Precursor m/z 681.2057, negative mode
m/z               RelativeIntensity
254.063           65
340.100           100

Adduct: [2M-H]-
Formula: C19H16FNO4
Fragments: 254.063 C15H9FNO2-
Groups: carboxylic acid; nitrile; benzene ring; aryl fluoride
Smiles: CC(C)(Oc1cc2c(cc1-c1cc(F)cc(C#N)c1)CCO2)C(=O)O
Instrument: Bruker timsTOF Pro 2
Collision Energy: 20 eV
Ccs: 250.1
